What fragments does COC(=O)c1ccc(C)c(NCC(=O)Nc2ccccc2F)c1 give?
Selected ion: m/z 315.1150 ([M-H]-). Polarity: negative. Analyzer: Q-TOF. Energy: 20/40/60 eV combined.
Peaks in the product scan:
90.035   18 | 108.046   23 | 110.041   100 | 118.030   67 | 188.072   9 | 204.067   5 | 295.110   24 | 315.115   86
CCS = 178.8
